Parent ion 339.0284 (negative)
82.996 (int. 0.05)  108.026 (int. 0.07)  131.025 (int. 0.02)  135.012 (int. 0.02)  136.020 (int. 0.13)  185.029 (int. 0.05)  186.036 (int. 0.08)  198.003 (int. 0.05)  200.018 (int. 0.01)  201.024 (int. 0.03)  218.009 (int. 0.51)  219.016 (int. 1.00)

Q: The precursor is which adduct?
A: [M-H]-
Q: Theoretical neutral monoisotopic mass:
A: 340.0352
Q: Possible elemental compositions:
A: C14H13FN2O3S2 (+1.5 ppm), C11H14F2N2O4S2 (-1.8 ppm), C14H8N6O3S (-6.4 ppm); 137 CHNOPSFCl formulas within 10 ppm
Q: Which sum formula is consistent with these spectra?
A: C14H13FN2O3S2
Q: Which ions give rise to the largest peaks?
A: 218.009 C11H5FNOS-; 198.003 C8H5FNO2S-; 136.020 C7H3FNO-; 108.026 C6H3FN-; 82.996 C4H3S-
Q: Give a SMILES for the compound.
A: O=C(Nc1ccc(F)c(S(=O)(=O)NC2CC2)c1)c1ccsc1
Q: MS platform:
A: Bruker timsTOF Pro 2
Q: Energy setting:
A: 40 eV
Q: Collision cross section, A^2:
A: 175.8
